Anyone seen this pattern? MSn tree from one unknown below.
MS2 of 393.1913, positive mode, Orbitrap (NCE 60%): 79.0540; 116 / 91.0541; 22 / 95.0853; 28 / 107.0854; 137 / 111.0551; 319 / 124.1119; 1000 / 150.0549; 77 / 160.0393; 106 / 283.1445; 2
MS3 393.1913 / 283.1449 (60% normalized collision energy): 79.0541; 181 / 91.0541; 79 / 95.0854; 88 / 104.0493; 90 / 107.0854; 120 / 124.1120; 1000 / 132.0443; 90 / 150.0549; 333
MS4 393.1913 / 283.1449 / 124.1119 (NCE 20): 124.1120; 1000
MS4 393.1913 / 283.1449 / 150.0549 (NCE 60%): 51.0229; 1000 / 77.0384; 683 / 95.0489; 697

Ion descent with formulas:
C22H25N4O3+, minus C5H6N2O gives C17H19N2O2+, minus C9H5NO2 gives C8H14N+
Q: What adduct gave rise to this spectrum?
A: [M+H]+
Q: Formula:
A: C22H24N4O3
Q: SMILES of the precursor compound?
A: Cc1cnc(OCC23CCCC2CN(C(=O)Cc2noc4ccccc24)C3)nc1
